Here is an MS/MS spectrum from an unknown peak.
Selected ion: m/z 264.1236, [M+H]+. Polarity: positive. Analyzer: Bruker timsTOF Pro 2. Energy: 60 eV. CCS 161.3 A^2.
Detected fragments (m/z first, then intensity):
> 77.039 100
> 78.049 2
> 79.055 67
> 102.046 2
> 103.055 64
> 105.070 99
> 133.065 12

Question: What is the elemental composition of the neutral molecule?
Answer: C14H17NO4
Question: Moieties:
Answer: carboxylic acid, amide, benzene ring
Question: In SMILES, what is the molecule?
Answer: Cc1ccc(C(=O)NC2CCOC2C(=O)O)cc1C
